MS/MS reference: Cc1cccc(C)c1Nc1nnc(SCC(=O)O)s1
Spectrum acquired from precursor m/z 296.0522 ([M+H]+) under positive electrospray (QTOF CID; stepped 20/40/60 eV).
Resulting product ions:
+++ (> 30 %): 164.0512 296.0527 [C12H14N3O2S2+]
++ (5–30 %): 77.0388 [C6H5+] 103.0546 [C8H7+] 105.0702 [C8H9+] 117.0578 118.0651 [C8H8N+] 120.0813 [C8H10N+] 130.0658 131.0696 145.0767 146.0836 147.0917 163.0394 179.0642 278.0422 [C12H12N3OS2+]
